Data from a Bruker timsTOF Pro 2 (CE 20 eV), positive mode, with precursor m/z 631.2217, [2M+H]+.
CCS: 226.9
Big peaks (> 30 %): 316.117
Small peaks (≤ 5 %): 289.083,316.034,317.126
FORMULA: C15H16F3NO3
